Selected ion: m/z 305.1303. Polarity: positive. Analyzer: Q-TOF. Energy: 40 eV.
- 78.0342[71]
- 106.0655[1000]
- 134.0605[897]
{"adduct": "[M+H]+", "candidate_formulas": "C16H17FN2O3 (+2.3 ppm), C14H14F2N6 (-5.8 ppm), C13H21FN2O3S (-8.8 ppm); 43 CHNOPSFCl formulas within 10 ppm", "formula": "C16H17FN2O3", "fragments": "134.0605 C8H8NO+; 106.0655 C7H8N+; 78.0342 C5H4N+", "smiles": "N(C(=O)CCc1ccccn1)c1cc(F)c(OC)cc1OC"}
